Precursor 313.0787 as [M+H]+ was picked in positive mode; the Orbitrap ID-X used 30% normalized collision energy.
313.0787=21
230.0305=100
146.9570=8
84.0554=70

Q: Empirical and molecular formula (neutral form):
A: C12H16N4O2S2
Q: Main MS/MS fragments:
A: 230.0305 C9H12NO2S2+, 146.9570 C4H3O2S2+, 84.0554 C3H6N3+
Q: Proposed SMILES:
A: Cn1cnnc1C1CCCCN1S(=O)(=O)c1cccs1
Q: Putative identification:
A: 2-(4-METHYL-4H-1,2,4-TRIAZOL-3-YL)-1-(THIOPHENE-2-SULFONYL)PIPERIDINE
